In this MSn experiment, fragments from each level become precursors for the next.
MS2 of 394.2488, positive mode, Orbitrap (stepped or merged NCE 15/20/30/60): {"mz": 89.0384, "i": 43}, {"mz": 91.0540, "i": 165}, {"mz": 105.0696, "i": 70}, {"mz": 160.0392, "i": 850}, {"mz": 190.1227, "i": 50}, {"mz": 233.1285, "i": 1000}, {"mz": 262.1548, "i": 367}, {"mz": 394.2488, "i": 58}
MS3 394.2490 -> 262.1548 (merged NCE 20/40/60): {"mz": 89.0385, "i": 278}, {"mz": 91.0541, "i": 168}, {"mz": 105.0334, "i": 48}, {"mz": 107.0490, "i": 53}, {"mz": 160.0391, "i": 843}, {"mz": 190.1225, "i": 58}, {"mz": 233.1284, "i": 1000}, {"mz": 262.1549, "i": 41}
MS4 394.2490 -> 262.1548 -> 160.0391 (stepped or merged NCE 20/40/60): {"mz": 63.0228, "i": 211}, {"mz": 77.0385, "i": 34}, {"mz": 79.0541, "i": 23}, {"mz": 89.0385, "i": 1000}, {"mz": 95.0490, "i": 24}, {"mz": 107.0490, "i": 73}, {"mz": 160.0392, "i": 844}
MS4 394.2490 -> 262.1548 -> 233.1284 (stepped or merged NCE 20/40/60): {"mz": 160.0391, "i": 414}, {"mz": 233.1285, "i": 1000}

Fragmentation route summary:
C24H32N3O2+ -(C10H12)-> C14H20N3O2+ -(C5H14N2)-> C9H6NO2+
C24H32N3O2+ -(C10H12)-> C14H20N3O2+ -(CH3N)-> C13H17N2O2+
Ionized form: [M+H]+. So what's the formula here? C24H31N3O2. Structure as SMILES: CCN(CC)C(=O)c1ccc(CNC(=O)N2CC(C)(C)C2c2ccccc2)cc1.
